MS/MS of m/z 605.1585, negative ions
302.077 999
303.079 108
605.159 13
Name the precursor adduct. [2M-H]-. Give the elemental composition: C12H12F3N3O3. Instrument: Bruker timsTOF Pro 2. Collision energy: 20 eV. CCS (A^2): 218.9.
